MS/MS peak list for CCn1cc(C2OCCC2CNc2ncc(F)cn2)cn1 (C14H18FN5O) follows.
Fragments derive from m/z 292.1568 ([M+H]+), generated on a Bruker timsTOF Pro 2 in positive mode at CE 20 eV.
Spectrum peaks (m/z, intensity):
mass_to_charge:126.047 RelativeIntensity:18 annotation:C5H5FN3+
mass_to_charge:167.119 RelativeIntensity:100 annotation:C9H15N2O+
mass_to_charge:179.119 RelativeIntensity:16 annotation:C10H15N2O+
Collision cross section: 165.3
